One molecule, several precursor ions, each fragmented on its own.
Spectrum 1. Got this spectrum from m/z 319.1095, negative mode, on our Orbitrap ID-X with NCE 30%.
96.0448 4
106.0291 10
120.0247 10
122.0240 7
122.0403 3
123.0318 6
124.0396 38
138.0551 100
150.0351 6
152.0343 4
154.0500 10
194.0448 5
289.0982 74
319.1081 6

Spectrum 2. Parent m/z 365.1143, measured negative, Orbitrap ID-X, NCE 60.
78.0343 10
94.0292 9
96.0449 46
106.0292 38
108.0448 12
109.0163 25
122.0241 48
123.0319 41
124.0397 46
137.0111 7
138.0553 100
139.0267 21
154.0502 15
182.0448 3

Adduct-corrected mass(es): 320.1168 from 319.1095 as [M-H]-; 320.1161 from 365.1143 as [M+HCOO]-.
formula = C16H17FN2O4
fragments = from the [M+HCOO]- precursor, 138.0553 C7H8NO2-, 124.0397 C6H6NO2-, 123.0319 C6H5NO2-, 122.0241 C6H4NO2-, 96.0449 C5H6NO-
smiles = COc1cn(CC(=O)NCc2ccc(F)cc2)c(CO)cc1=O
